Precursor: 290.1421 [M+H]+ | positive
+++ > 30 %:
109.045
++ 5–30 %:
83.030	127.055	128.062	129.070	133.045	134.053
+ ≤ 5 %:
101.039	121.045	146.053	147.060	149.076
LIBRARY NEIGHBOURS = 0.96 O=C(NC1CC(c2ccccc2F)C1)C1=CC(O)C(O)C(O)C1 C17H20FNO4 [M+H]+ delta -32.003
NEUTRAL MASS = 289.1339
FORMULA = C14H16FN5O
PRECURSOR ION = C14H17FN5O+
FRAGMENTS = 134.053 C9H7F+; 133.045 C9H6F+; 109.045 C7H6F+
SMILES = O=C(CCc1nn[nH]n1)N1CCCC1c1cccc(F)c1
INSTRUMENT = Bruker timsTOF Pro 2
COLLISION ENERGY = 60 eV
CCS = 166.8
